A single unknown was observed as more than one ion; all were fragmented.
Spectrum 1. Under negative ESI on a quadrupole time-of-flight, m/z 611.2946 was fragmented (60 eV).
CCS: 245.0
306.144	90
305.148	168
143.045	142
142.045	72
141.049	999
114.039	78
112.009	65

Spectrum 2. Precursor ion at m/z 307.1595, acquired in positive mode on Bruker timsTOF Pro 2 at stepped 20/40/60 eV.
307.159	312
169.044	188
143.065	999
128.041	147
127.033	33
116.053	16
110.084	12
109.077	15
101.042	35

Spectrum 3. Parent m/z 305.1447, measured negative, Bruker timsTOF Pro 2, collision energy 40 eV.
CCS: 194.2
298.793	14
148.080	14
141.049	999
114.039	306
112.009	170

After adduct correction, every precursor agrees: 306.1509 from 611.2946 as [2M-H]-, 306.1522 from 307.1595 as [M+H]+, 306.1520 from 305.1447 as [M-H]-.
formula	C15H22N4OS
fragments	from the [M-H]- precursor, 141.049 C6H9N2S-; 114.039 C5H8NS-; 112.009 C4H4N2S-
smiles	CCc1nc(NC(=O)NCC2CCC(C#N)CC2)sc1C
